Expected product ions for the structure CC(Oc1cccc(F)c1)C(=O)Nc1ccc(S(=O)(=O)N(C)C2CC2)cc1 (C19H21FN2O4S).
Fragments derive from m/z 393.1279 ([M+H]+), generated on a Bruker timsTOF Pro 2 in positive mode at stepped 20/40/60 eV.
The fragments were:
above 30% of base peak: m/z 322.0555
5-30%: m/z 139.0566 147.0691 393.1292 306.0605 119.0739 118.0661 146.0612 117.0586 167.0412 91.0552 258.0933 140.0176 70.0661 116.0504
below 5%: m/z 108.0453
